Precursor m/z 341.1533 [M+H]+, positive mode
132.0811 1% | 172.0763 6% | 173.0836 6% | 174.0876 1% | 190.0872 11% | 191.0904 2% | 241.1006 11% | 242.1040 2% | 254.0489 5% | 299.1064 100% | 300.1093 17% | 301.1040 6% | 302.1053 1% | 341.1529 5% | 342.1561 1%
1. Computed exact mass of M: 340.1457
2. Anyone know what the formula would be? C16H24N2O4S
3. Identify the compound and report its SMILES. CC(C)OCC(=O)N1CCCc2ccc(S(=O)(=O)N(C)C)cc21
4. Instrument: Bruker timsTOF Pro 2
5. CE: 20 eV
6. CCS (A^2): 181.6
